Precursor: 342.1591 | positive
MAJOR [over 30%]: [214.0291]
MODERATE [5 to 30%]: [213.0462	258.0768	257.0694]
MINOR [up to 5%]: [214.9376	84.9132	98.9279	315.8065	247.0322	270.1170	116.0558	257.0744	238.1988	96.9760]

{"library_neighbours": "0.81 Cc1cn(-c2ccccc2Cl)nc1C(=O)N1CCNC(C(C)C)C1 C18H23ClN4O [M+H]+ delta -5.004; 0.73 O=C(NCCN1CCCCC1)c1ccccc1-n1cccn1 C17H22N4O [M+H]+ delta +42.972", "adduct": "[M+H]+", "candidate_formulas": "C13H25ClFN3O4 (+0.2 ppm), C14H23N5O3S (-1.0 ppm), C14H29ClNO4P (-1.3 ppm); 45 CHNOPSFCl formulas within 10 ppm", "formula": "C14H23N5O3S", "precursor_ion": "C14H24N5O3S+", "smiles": "N1(CC)CCN(C(=O)c2cc3n(n2)CCN(C)S3(=O)=O)C(C)C1", "instrument": "Bruker timsTOF Pro 2", "collision_energy": "40 eV", "ccs": "208.6"}
